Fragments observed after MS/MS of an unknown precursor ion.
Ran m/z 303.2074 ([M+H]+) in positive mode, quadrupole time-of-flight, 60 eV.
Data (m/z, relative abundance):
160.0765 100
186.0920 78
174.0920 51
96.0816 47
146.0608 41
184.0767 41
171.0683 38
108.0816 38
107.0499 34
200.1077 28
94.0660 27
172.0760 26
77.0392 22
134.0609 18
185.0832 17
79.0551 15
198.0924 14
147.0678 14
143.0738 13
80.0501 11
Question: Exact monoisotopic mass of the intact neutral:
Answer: 302.1994
Question: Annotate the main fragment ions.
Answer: 186.0920 C12H12NO+, 174.0920 C11H12NO+, 160.0765 C10H10NO+
Question: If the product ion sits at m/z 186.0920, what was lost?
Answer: C6H15NO
Question: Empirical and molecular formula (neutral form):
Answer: C18H26N2O2
Question: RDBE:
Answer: 7
Question: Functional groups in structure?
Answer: alcohol; tertiary amine; benzene ring; piperidine
Question: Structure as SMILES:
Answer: Cc1cccc2nc(C3CCN(CC(O)C(C)C)CC3)oc12
